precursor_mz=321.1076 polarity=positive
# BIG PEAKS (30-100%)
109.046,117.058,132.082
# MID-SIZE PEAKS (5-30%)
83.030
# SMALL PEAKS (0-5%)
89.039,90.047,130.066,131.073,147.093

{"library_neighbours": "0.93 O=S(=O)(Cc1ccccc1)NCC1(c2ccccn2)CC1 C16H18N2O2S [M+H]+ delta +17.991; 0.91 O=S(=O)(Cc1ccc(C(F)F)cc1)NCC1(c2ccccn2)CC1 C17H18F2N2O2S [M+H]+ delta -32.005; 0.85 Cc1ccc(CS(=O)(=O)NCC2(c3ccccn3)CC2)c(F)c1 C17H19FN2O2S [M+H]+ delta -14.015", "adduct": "[M+H]+", "neutral_mass": "320.0995", "formula": "C16H17FN2O2S", "fragments": "109.046 C7H6F+", "diagnostic_ions": "109.046 = fluorobenzyl", "smiles": "O=S(=O)(Cc1cccc(F)c1)NCC1(c2ccccn2)CC1", "instrument": "Bruker timsTOF Pro 2", "collision_energy": "40 eV", "ccs": "169.6"}
